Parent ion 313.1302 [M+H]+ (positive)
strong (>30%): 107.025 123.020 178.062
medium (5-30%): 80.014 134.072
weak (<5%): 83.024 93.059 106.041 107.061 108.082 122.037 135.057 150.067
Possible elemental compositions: C16H16N4O3 (+2.2 ppm), C10H17N8O2P (+5.5 ppm), C10H21ClN4O5 (+9.2 ppm); 41 CHNOPSFCl formulas within 10 ppm
Neutral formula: C16H16N4O3
State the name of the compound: 2-(5-cyano-3-ethyl-2,6-dioxo-1,2,3,6-tetrahydropyrimidin-1-yl)-N-methyl-N-phenylacetamide
SMILES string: CCn1cc(C#N)c(=O)n(CC(=O)N(C)c2ccccc2)c1=O
Instrument: Bruker timsTOF Pro 2
CE: 40 eV
CCS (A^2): 172.3
